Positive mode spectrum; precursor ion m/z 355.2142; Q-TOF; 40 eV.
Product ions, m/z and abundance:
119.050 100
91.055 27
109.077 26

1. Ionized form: [M+H]+
2. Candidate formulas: C20H26N4O2 (+3.8 ppm), C16H31FO7 (+4.4 ppm), C12H25F3N8O (-9.7 ppm); 37 CHNOPSFCl formulas within 10 ppm
3. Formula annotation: C20H26N4O2
4. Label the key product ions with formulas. 119.050 C8H7O+, 109.077 C6H9N2+, 91.055 C7H7+
5. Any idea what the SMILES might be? Cc1cc(C)n(CC(=O)N2CCC(NC(=O)c3ccccc3C)CC2)n1
